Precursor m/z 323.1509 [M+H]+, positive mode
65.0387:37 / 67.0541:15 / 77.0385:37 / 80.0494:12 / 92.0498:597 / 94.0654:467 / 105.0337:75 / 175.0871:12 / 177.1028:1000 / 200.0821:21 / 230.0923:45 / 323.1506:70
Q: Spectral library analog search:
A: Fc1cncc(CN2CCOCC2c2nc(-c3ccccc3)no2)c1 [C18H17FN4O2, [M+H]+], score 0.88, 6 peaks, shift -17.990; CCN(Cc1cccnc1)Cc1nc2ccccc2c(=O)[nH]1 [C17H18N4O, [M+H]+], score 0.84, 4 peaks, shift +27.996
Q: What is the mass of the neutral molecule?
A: 322.1430
Q: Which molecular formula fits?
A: C18H18N4O2
Q: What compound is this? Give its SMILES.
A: c1ccc(-c2nc(C3COCCN3Cc3cccnc3)no2)cc1
Q: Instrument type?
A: Bruker timsTOF Pro 2
Q: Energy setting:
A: stepped 20/40/60 eV
Q: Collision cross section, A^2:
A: 176.4
